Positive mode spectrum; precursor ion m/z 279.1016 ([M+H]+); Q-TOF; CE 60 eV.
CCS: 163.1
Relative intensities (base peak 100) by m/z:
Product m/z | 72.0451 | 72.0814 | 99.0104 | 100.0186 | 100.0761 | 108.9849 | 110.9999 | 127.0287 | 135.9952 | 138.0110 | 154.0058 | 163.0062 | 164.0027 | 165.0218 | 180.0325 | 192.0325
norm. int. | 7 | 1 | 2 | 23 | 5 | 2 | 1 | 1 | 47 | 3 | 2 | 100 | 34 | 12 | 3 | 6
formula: C13H15ClN4O
name: 3-[(6-chloroquinoxalin-2-yl)amino]-N,N-dimethylpropanamide
smiles: CN(C)C(=O)CCNc1cnc2cc(Cl)ccc2n1
